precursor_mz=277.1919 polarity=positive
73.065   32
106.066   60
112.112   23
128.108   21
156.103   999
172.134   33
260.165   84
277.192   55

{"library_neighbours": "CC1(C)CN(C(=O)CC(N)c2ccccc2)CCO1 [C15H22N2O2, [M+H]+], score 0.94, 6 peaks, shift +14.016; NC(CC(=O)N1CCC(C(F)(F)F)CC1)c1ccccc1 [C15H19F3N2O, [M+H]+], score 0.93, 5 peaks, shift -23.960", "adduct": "[M+H]+", "neutral_mass": "276.1838", "formula": "C16H24N2O2", "fragments": "260.165 C16H22NO2+, 156.103 C8H14NO2+, 106.066 C7H8N+", "smiles": "CC1CN(C(=O)CC(N)c2ccccc2)CC(C)(C)O1", "instrument": "Bruker timsTOF Pro 2", "collision_energy": "20 eV", "ccs": "170.9"}
